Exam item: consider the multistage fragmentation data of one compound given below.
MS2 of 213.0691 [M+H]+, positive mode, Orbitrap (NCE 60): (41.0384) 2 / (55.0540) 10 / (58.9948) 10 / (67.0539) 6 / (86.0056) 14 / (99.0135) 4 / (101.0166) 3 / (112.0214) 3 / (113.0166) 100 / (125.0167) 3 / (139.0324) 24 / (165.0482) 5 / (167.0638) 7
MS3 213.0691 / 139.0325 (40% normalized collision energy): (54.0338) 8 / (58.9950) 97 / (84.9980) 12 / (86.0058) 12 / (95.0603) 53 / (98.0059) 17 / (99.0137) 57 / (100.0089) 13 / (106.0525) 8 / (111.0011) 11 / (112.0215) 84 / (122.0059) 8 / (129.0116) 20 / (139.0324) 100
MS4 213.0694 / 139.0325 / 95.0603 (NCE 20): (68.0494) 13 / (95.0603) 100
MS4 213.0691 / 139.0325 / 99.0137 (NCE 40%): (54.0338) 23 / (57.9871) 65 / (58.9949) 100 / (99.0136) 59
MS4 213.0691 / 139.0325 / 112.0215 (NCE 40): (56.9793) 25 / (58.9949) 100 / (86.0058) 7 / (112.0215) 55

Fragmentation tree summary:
C9H13N2O2S+, minus C3H6O2 gives C6H7N2S+, minus CS gives C5H7N2+
C9H13N2O2S+, minus C3H6O2 gives C6H7N2S+, minus C2H2N gives C4H5NS+
C9H13N2O2S+, minus C3H6O2 gives C6H7N2S+, minus CHN gives C5H6NS+
Question: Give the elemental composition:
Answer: C9H12N2O2S
Question: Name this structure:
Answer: 1-(1,3-thiazol-2-yl)piperidine-4-carboxylic Acid
Question: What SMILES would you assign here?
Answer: O=C(O)C1CCN(c2nccs2)CC1
